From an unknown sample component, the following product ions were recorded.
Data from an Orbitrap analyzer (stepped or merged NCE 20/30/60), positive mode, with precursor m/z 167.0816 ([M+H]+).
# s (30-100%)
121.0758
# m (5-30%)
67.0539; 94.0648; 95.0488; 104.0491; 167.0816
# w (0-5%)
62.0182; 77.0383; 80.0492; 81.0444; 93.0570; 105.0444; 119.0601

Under [M+H]+, neutral M equals 167.0816 - 1.0073 = 166.0743 Da.
Lone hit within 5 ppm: C8H10N2O2; error +0.6 ppm; RDBE 5.
Sub-formulas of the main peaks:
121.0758 C7H9N2+, loss of formic acid (or H2O + CO) (CH2O2)
119.0601 C7H7N2+, loss of CH4O2
104.0491 C7H6N+, loss of CH5NO2
94.0648 C6H8N+, loss of C2H3NO2
67.0539 C5H7+, loss of C3H4N2O2
Hence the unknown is O=C(O)C1CCCc2[nH]cnc21, corresponding to C8H10N2O2.
